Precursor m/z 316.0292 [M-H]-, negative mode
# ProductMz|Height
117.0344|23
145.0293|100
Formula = C15H11NO5S
Fragments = 145.0293 C9H5O2-, 117.0344 C8H5O-
Smiles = O=c1ccc2cc(S(=O)(=O)Nc3ccccc3O)ccc2o1
Instrument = Bruker timsTOF Pro 2
Collision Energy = 60 eV
Ccs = 224.8
